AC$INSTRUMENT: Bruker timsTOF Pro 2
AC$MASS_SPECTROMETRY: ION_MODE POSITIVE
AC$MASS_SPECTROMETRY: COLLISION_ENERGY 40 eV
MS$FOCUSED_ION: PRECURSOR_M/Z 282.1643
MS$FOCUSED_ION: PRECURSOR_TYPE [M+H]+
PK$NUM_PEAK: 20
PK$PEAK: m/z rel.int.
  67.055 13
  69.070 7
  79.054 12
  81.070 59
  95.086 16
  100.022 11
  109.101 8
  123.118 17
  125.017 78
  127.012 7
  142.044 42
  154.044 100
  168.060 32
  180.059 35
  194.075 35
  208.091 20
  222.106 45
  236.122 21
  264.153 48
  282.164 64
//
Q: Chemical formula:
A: C14H23N3OS
Q: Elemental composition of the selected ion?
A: C14H24N3OS+
Q: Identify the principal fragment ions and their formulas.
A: 264.153 C14H22N3S+; 222.106 C11H16N3S+; 194.075 C9H12N3S+; 180.059 C8H10N3S+; 154.044 C6H8N3S+; 142.044 C5H8N3S+; 125.017 C5H5N2S+; 81.070 C6H9+
Q: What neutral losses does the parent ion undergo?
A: H2O (water) to 264.153
Q: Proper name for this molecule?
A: [1-(5-cyclopropyl-1,3,4-thiadiazol-2-yl)-3-(propan-2-yl)piperidin-3-yl]methanol
Q: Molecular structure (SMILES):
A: CC(C)C1(CO)CCCN(c2nnc(C3CC3)s2)C1
